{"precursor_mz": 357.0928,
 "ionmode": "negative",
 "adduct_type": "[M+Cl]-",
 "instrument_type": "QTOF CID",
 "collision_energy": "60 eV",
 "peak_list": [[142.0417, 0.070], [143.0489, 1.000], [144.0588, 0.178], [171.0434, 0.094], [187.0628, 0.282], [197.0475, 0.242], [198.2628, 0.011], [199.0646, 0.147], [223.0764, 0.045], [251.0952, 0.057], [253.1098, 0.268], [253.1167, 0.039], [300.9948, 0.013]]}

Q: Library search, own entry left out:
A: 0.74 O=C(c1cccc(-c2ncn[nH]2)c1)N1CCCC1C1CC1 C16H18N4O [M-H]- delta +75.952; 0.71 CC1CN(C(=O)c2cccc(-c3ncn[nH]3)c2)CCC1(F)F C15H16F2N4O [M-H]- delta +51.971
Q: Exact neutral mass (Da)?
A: 322.1241
Q: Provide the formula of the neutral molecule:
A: C15H16F2N4O2
Q: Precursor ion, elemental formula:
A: C15H16ClF2N4O2-
Q: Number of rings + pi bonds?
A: 9
Q: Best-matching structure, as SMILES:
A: O=C(c1cccc(-c2ncn[nH]2)c1)N1CCC(O)(C(F)F)CC1
Q: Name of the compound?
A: 4-(difluoromethyl)-1-[3-(1H-1,2,4-triazol-5-yl)benzoyl]piperidin-4-ol
